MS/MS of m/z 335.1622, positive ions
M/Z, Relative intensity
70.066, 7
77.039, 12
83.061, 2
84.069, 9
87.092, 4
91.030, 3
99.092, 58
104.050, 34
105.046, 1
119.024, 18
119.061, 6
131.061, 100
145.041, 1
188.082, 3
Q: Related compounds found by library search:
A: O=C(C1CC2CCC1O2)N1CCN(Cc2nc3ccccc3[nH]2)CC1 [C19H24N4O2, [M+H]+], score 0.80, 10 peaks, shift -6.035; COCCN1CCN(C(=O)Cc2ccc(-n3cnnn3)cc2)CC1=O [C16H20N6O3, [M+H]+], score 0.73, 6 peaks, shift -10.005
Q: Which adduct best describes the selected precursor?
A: [M+H]+
Q: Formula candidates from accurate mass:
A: C18H18N6O (+2.1 ppm), C20H24F2S (-5.3 ppm), C15H22N6OS (-8.0 ppm), C10H25F2N4O4P (-9.7 ppm); 48 CHNOPSFCl formulas within 10 ppm
Q: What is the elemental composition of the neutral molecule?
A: C18H18N6O
Q: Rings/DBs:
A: 13
Q: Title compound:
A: 5-{4-[(1H-1,3-benzodiazol-2-yl)methyl]piperazine-1-carbonyl}-1H-pyrrole-3-carbonitrile
Q: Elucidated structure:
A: N#Cc1c[nH]c(C(=O)N2CCN(Cc3nc4ccccc4[nH]3)CC2)c1
Q: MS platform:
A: Bruker timsTOF Pro 2
Q: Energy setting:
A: 60 eV
Q: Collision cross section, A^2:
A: 186.8
